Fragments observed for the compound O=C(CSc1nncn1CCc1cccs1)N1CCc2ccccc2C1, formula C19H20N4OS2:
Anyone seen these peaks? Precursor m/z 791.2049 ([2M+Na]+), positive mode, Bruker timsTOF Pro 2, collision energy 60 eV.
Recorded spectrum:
202.040[4]; 228.043[12]; 228.048[12]; 407.097[100]
